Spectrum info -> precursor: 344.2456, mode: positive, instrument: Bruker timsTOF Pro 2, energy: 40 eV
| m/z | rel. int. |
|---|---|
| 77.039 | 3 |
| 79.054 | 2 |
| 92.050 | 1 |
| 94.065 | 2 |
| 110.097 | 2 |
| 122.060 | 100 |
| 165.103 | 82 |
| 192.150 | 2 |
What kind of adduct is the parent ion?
[M+H]+
Formula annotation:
C19H29N5O
Can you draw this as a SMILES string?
COc1cccc(CN(C)CC2CCCN(C)C2c2ccnn2C)n1
